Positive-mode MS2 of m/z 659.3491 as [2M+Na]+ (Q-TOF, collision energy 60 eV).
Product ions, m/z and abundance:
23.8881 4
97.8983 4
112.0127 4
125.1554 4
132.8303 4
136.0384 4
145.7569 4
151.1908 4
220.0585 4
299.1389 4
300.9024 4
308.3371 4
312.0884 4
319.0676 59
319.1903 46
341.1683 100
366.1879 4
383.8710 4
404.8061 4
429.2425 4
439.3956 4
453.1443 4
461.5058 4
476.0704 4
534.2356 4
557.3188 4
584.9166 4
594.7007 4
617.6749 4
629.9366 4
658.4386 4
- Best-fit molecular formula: C15H22N6O2
- Notes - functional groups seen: amide, piperidine
- Structure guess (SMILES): CCCc1noc(CCC(=O)N2CCCC(n3cncn3)C2)n1
- What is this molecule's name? 3-(3-propyl-1,2,4-oxadiazol-5-yl)-1-[3-(1H-1,2,4-triazol-1-yl)piperidin-1-yl]propan-1-one
